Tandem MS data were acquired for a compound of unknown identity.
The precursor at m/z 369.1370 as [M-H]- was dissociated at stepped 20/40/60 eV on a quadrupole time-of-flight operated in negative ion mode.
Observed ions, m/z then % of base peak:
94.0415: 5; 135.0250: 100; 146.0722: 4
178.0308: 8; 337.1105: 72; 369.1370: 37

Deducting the [M-H]- adduct from the precursor gives 369.1370 + 1.0073 = 370.1443 Da.
86 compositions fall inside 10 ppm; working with C19H19FN4O3 (+0.4 ppm; RDBE 12).
Going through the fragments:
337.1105 C18H14FN4O2-, loss of methanol (CH4O)
178.0308 C9H5FNO2-, loss of C10H13N3O
146.0722 C8H8N3-, loss of C11H10FNO3
135.0250 C8H4FO-, loss of C11H14N4O2
94.0415 C4H4N3-, loss of C15H14FNO3
The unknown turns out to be 6-fluoro-N-{[(2S,4S)-4-methoxy-1-(pyrimidin-4-yl)pyrrolidin-2-yl]methyl}-1-benzofuran-3-carboxamide; its formula is C19H19FN4O3 and its SMILES is c1(C(=O)NCC2CC(OC)CN2c2ccncn2)coc2cc(F)ccc12.
